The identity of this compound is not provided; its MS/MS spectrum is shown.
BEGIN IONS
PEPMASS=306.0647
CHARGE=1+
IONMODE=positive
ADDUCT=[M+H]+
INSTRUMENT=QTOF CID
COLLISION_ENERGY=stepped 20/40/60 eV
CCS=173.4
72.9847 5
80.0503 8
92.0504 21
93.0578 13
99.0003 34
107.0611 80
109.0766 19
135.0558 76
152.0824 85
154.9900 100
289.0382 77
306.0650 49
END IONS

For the [M+H]+ case the neutral comes to 306.0647 - 1.0073 = 305.0574 Da.
Searched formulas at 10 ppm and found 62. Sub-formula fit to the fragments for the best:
C10H13FN3O5P -0.9 ppm, 100%
C14H12ClN3O3 +2.3 ppm, 100%
C13H12N3O4P +2.9 ppm, 100%
C9H13Cl2N7O +5.1 ppm, 100%
The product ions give C14H12ClN3O3 and C13H12N3O4P the same support; formula: C14H12ClN3O3 (+2.3 ppm, RDBE 10).
Diagnostic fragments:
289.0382 C14H10ClN2O3+, loss of ammonia (H3N)
154.9900 C7H4ClO2+, loss of C7H9N3O
152.0824 C7H10N3O+, loss of C7H3ClO2
135.0558 C7H7N2O+, loss of C7H6ClNO2
109.0766 C6H9N2+, loss of C8H4ClNO3
107.0611 C6H7N2+, loss of C8H6ClNO3
99.0003 C5H4Cl+, loss of C9H9N3O3
93.0578 C6H7N+, loss of C8H6ClN2O3
92.0504 C6H6N+, loss of C8H7ClN2O3
Bond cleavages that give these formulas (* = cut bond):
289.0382 *C(=O)Nc1ccc(NC(=O)c2c(O)cccc2Cl)cc1
154.9900 *C(=O)c1c(O)cccc1Cl
152.0824 *Nc1ccc(NC(N)=O)cc1
135.0558 *c1ccc(NC(N)=O)cc1
ID: NC(=O)Nc1ccc(NC(=O)c2c(O)cccc2Cl)cc1  FORMULA: C14H12ClN3O3
